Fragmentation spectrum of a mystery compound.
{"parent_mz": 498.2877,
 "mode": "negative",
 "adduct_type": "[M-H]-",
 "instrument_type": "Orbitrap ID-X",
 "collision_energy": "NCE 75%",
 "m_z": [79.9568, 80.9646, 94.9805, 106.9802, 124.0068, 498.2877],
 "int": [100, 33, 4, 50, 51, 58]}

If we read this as [M-H]-, the neutral should be 498.2877 + 1.0073 = 499.2950 Da.
Mass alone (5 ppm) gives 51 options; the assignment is C26H45NO6S, error -3.6 ppm, RDBE 5.
Key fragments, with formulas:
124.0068 C2H6NO3S-, loss of C24H38O3; taurine
106.9802 C2H3O3S-, loss of C24H41NO3
94.9805 CH3O3S-, loss of C25H41NO3
80.9646 HO3S-, loss of C26H43NO3
79.9568 O3S-, loss of C26H44NO3; SO3 radical anion
Which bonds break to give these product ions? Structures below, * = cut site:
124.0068 *NCCS(=O)(=O)O
106.9802 *CCS(=O)(=O)O
94.9805 *CS(=O)(=O)O
80.9646 *S(=O)(=O)O
Compound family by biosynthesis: Terpenoids > Steroids
Pretty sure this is Taurodeoxycholic acid, C26H45NO6S, SMILES CC(CCC(=O)NCCS(=O)(=O)O)C1CCC2C3CCC4CC(O)CCC4(C)C3CC(O)C12C.
